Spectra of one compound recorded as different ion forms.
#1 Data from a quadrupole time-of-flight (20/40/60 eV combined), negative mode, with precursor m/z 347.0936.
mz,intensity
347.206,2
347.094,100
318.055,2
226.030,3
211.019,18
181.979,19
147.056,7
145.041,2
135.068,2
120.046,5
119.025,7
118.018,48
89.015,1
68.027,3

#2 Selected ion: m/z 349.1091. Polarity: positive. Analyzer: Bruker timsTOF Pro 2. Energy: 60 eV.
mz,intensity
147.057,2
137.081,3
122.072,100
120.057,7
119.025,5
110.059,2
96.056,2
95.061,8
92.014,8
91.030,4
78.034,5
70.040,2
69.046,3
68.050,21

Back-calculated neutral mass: 348.1009 from 347.0936 as [M-H]-, 348.1018 from 349.1091 as [M+H]+.
1. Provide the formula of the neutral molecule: C14H16N6O3S
2. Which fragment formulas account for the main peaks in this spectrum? from the [M+H]+ precursor, 122.072 C6H8N3+; 120.057 C6H6N3+; 119.025 C6H3N2O+; 95.061 C5H7N2+; 68.050 C4H6N+
3. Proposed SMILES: CCc1noc2ncc(S(=O)(=O)NC3CCCn4ncnc43)cc12
4. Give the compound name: 3-ethyl-N-{5H,6H,7H,8H-[1,2,4]triazolo[1,5-a]pyridin-8-yl}-[1,2]oxazolo[5,4-b]pyridine-5-sulfonamide
